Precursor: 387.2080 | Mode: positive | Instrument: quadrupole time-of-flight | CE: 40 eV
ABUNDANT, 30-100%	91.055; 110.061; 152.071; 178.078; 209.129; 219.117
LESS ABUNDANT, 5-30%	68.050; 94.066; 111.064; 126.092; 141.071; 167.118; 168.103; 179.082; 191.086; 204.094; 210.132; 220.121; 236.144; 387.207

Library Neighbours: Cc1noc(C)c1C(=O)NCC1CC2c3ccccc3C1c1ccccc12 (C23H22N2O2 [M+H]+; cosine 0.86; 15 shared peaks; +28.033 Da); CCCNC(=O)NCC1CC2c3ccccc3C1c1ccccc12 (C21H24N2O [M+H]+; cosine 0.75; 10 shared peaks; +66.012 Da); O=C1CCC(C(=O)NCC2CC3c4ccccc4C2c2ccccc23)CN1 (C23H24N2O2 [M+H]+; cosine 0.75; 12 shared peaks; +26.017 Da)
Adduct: [M+H]+
Candidate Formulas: C17H30F4N2OS (-2.0 ppm), C25H26N2O2 (+3.4 ppm), C12H28F2N8O2S (-4.3 ppm), C20H35O3PS (-9.7 ppm); 75 CHNOPSFCl formulas within 10 ppm
Formula: C25H26N2O2
Smiles: Cc1noc(C)c1CCC(=O)NCC1CC2c3ccccc3C1c1ccccc12
